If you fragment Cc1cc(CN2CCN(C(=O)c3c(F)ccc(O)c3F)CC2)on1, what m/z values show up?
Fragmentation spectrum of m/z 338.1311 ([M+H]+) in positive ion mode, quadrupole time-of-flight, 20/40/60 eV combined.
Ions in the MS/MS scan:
| m/z | rel. int. | ion |
|---|---|---|
| 96.045 | 4 |  |
| 101.020 | 14 | C5H3F2+ |
| 129.015 | 17 | C6H3F2O+ |
| 157.011 | 100 | C7H3F2O2+ |
| 200.053 | 10 | C9H8F2NO2+ |
| 226.068 | 19 | C11H10F2NO2+ |
| 255.095 | 96 | C12H13F2N2O2+ |
| 295.090 | 7 | C14H13F2N2O3+ |
| 338.132 | 59 | C16H18F2N3O3+ |
